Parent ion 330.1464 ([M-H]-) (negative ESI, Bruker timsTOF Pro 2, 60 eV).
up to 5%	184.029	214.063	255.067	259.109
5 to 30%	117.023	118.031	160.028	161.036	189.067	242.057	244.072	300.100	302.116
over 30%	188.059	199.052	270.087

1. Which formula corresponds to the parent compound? C17H21N3O4
2. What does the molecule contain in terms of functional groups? amide; benzene ring; morpholine; pyrimidine
3. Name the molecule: 3-ethyl-7-(3-ethylmorpholine-4-carbonyl)-1,2,3,4-tetrahydroquinazoline-2,4-dione
4. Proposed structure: CCC1COCCN1C(=O)c1ccc2c(=O)n(CC)c(=O)[nH]c2c1
